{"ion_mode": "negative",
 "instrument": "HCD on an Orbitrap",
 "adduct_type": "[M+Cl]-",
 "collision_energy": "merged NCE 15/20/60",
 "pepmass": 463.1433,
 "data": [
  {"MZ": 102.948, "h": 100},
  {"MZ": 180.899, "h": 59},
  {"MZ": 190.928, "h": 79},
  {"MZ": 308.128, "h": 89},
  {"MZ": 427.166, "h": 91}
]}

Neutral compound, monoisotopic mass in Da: 428.1736. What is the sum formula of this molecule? C26H24N2O4. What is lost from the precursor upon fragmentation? ClH (hydrogen chloride) to 427.166. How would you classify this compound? Organooxygen compounds / Carbonyl compounds. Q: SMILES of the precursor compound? O=C(Nc1ccccc1)Nc1ccc(-c2ccc(C(=O)C3CCCC3C(=O)O)cc2)cc1.
